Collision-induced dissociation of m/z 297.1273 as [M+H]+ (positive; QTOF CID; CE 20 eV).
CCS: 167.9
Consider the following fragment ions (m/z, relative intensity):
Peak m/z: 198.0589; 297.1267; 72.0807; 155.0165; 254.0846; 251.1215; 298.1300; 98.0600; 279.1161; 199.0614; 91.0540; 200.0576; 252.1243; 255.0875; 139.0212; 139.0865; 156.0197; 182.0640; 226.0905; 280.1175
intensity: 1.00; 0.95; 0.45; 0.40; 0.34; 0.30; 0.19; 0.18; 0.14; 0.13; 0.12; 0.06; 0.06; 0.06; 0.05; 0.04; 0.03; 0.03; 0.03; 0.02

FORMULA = C14H20N2O3S
SMILES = O=C(C(C)NS(=O)(=O)c1cccc(C)c1)N1CCCC1
